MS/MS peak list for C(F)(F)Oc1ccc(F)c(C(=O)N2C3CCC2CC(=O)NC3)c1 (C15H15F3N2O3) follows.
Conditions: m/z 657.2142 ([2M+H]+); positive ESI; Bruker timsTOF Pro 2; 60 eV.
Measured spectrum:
81.0697=6 [C6H9+] 82.0646=17 [C5H8N+] 123.0913=7 [C7H11N2+] 189.0152=52 [C8H4F3O2+] 206.0425=17 [C8H7F3NO2+] 287.1000=100 [C13H14F3N2O2+] 311.1006=32 [C15H14F3N2O2+]
Ion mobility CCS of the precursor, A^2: 241.3
